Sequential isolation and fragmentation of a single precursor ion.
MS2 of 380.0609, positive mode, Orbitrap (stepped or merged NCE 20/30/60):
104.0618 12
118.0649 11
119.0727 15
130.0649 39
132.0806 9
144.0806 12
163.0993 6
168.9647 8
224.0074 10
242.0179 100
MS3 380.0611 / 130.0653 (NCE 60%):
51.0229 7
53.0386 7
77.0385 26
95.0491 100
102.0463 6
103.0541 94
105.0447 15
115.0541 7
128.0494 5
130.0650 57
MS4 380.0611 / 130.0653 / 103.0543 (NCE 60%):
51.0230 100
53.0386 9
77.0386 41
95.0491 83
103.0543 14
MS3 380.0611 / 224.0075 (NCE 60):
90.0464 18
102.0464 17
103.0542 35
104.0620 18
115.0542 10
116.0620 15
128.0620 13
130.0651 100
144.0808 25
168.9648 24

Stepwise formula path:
C16H19BrN3O3+, minus C7H11BrN2O3 gives C9H8N+, minus CHN gives C8H7+
C16H19BrN3O3+, minus C6H8N2O3 gives C10H11BrN+
Question: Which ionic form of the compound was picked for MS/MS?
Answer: [M+H]+
Question: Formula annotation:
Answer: C16H18BrN3O3
Question: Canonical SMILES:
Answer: Cc1cc(CNC(=O)N2CCOC(c3ccccc3Br)C2)on1
